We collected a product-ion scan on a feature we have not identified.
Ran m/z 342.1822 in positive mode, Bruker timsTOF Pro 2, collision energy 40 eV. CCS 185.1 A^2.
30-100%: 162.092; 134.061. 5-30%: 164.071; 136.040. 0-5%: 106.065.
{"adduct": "[M+H]+", "precursor_ion": "C19H24N3O3+", "formula": "C19H23N3O3", "rdbe": "10", "groups": "amide, pyridine", "smiles": "CCOc1nc(C)ccc1C(=O)NC1CCCOC1c1ccncc1"}
